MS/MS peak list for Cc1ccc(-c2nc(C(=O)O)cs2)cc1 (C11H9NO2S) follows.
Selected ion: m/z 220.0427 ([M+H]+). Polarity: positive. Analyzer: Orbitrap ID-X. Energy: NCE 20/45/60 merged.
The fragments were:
56.9792 (27) | 91.0540 (5) [C7H7+] | 117.0572 (4) | 130.0650 (15) | 147.0262 (4) | 159.0136 (6) [C9H5NS+] | 174.0373 (27) [C10H8NS+] | 220.0428 (100) [C11H10NO2S+]
